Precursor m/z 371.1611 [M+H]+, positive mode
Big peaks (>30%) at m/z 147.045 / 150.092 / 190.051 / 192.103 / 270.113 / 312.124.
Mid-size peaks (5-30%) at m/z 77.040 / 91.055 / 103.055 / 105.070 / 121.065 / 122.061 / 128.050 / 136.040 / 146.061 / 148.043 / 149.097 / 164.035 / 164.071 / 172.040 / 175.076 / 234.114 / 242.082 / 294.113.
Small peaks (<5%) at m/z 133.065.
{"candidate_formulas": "C26H20F2 (+1.4 ppm), C20H22N2O5 (+2.6 ppm), C17H32ClFOS2 (-7.8 ppm); 85 CHNOPSFCl formulas within 10 ppm", "formula": "C20H22N2O5", "precursor_ion": "C20H23N2O5+", "fragments": "312.124 C18H18NO4+, 192.103 C11H14NO2+, 190.051 C10H8NO3+, 150.092 C9H12NO+, 147.045 C9H7O2+", "smiles": "CCOc1ccccc1C(CC(=O)Nc1ccc(C(=O)O)cc1)NC(C)=O", "instrument": "Bruker timsTOF Pro 2", "collision_energy": "stepped 20/40/60 eV", "ccs": "194.8"}
